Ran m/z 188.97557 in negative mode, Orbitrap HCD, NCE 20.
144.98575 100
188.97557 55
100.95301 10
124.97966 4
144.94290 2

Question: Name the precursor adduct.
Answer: [M-H]-
Question: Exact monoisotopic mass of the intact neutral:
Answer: 189.9833
Question: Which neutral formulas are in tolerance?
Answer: C5H6ClF3S (-1.2 ppm), C7H4ClFO3 (-2.4 ppm), C9H3O3P (+4.6 ppm); 6 CHNOPSFCl formulas within 5 ppm
Question: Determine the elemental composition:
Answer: C7H4ClFO3
Question: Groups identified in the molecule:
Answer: carboxylic acid; phenol; benzene ring; aryl fluoride; aryl chloride
Question: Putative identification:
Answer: 3-chloro-5-fluoro-4-hydroxybenzoic acid
Question: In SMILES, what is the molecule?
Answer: O=C(O)c1cc(F)c(O)c(Cl)c1
